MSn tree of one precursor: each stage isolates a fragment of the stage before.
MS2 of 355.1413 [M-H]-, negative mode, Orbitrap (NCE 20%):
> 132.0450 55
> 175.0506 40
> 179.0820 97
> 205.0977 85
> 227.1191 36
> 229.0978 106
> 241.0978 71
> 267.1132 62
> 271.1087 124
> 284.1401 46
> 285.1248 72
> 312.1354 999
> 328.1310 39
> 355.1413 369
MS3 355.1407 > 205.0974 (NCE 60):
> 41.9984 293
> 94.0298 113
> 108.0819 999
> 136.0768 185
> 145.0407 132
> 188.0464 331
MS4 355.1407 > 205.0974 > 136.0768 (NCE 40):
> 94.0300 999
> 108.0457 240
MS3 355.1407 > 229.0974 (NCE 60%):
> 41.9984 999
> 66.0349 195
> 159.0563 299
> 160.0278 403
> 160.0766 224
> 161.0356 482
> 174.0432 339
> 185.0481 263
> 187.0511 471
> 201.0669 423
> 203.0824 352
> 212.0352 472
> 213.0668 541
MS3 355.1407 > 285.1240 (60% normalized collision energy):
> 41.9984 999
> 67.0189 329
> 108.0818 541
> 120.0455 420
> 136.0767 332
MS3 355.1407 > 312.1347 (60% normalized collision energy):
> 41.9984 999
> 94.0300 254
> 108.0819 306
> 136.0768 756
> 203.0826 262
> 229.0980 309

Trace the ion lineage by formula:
C18H19N4O4- -(C7H6N2O2)-> C11H13N2O2- -(C3H3NO)-> C8H10NO-
C18H19N4O4- -(C5H6N2O2)-> C13H13N2O2-
C18H19N4O4- -(CHNO)-> C17H18N3O3-
1. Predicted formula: C18H20N4O4
2. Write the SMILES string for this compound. C1(c2ocnc2C(N)=O)C2CC1N(C(=O)c1cc(C(C)C)[nH]c(=O)c1)C2
